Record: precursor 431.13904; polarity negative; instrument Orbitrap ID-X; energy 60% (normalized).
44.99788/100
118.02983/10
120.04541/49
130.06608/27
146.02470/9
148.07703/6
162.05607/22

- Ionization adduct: [M+HCOO]-
- Exact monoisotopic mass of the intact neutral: 386.1413
- Deduce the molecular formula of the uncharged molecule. C19H22N4O3S
- For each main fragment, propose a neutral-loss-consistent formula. 162.05607 C9H8NO2-, 146.02470 C8H4NO2-, 130.06608 C9H8N-, 120.04541 C7H6NO-, 118.02983 C7H4NO-
- Functional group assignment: amide, lactam, benzene ring, piperidine, thiazole
- SMILES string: CC1Oc2ccccc2N(CC(=O)NC2CCN(c3nccs3)CC2)C1=O
